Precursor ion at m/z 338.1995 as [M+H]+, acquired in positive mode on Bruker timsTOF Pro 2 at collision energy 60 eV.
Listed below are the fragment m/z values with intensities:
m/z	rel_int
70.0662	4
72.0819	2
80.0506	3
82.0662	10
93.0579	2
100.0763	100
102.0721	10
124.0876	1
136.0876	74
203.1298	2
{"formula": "C16H24FN5O2", "groups": "amide, tertiary amine, morpholine, pyrrolidine", "smiles": "O=C(C1CC(F)CN1Cc1nnc2n1CCCC2)N1CCOCC1"}
